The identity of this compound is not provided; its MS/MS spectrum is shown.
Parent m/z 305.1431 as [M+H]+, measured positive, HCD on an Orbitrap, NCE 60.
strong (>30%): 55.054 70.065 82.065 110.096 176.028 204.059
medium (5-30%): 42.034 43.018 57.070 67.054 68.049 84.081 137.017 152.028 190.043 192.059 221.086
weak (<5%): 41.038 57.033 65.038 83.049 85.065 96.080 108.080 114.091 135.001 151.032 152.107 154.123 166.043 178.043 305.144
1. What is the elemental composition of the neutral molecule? C15H20N4OS
2. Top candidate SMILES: n1cnc2ccsc2c1NC1CCN(C2CCOCC2)C1
